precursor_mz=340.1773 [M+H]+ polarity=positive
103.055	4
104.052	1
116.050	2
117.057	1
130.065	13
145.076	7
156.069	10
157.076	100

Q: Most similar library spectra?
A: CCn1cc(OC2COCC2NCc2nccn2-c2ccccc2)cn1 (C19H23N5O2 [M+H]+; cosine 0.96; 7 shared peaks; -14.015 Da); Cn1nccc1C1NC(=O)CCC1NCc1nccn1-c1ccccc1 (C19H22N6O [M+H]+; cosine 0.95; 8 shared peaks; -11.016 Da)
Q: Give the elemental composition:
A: C18H21N5O2
Q: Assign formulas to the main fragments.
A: 157.076 C10H9N2+; 156.069 C10H8N2+; 145.076 C9H9N2+
Q: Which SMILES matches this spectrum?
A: Cn1cc(OC2COCC2NCc2nccn2-c2ccccc2)cn1
Q: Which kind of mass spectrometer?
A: Bruker timsTOF Pro 2
Q: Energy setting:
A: 40 eV
Q: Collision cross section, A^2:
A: 183.1
